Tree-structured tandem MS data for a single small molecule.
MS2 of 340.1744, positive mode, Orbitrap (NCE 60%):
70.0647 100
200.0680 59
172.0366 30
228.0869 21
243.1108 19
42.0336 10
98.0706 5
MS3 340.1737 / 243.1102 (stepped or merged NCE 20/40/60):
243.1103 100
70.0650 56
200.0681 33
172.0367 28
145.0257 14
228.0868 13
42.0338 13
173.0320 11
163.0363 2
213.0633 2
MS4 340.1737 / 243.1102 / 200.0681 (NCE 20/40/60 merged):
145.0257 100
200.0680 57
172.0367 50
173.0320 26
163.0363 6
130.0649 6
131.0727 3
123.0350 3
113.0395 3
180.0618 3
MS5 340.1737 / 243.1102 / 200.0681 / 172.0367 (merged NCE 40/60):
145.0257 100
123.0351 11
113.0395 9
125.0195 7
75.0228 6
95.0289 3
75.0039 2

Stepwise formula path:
C16H21F3N5+, minus C4H7N3 gives C12H14F3N2+, minus C2H5N gives C10H9F3N+, minus C2H4 gives C8H5F3N+
Question: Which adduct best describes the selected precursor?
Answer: [M+H]+
Question: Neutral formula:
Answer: C16H20F3N5
Question: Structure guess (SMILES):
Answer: Cc1nnc(CN2CCN(c3cccc(C(F)(F)F)c3)CC2)n1C
